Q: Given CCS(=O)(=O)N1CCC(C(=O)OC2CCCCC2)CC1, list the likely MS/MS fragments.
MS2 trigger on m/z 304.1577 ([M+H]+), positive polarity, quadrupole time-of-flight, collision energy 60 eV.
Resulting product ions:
82.0654 100 <C5H8N+>; 84.0808 32 <C5H10N+>; 128.0706 18 <C6H10NO2+>; 112.0761 6 <C6H10NO+>; 67.0416 5 <C4H5N+>; 86.0609 5; 94.0646 4 <C6H8N+>; 80.0500 4 <C5H6N+>
